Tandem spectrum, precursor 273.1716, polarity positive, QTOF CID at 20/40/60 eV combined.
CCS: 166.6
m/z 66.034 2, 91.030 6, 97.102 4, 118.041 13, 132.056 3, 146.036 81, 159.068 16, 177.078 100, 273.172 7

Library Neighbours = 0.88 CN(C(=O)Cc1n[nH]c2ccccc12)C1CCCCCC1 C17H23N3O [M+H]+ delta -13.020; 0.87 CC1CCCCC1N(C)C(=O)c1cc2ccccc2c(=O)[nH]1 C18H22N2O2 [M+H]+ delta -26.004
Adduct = [M+H]+
Neutral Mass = 272.1637
Formula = C15H20N4O
Fragments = 177.078 C8H9N4O+, 159.068 C8H7N4+, 146.036 C7H4N3O+
Name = N-methyl-N-(2-methylcyclohexyl)imidazo[1,2-a]pyrimidine-2-carboxamide
Smiles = CC1CCCCC1N(C)C(=O)c1cn2cccnc2n1
